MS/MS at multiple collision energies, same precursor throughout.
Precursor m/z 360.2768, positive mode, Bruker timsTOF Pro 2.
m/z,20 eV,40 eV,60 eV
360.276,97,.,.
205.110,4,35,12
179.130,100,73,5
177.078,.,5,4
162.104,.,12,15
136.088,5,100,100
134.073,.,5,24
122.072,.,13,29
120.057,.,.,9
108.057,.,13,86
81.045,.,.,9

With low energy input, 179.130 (C9H15N4+) is the prominent product ion; with high energy input, 136.088 (C7H10N3+) is.
{"adduct": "[M+H]+", "fragments": "205.110 C10H13N4O+; 179.130 C9H15N4+; 162.104 C9H12N3+; 136.088 C7H10N3+; 134.073 C7H8N3+; 122.072 C6H8N3+; 108.057 C5H6N3+", "formula": "C20H33N5O", "smiles": "CCCCC1CCC(NC(=O)N2CCCN(c3cccnn3)CC2)CC1"}
